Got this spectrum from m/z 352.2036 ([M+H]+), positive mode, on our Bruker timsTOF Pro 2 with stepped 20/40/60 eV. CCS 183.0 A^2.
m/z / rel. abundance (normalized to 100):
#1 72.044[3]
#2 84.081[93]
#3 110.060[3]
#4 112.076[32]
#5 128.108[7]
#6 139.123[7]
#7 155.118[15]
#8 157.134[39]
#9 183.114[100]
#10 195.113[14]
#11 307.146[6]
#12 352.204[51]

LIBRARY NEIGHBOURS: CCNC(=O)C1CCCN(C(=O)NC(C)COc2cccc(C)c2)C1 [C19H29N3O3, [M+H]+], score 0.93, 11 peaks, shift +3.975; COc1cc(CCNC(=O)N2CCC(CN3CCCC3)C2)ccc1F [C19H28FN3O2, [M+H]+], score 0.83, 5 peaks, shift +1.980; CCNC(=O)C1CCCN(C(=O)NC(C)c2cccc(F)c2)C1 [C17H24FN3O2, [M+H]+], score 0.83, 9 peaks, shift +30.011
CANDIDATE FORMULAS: C18H26FN3O3 (+1.4 ppm), C11H23F2N9O2 (+5.8 ppm), C13H29N5O4S (+6.5 ppm), C14H22FN9O (+9.1 ppm); 31 CHNOPSFCl formulas within 10 ppm
FORMULA: C18H26FN3O3
SMILES: O=C(NCC)C1CCCN(C(=O)NC(C)COc2ccc(F)cc2)C1
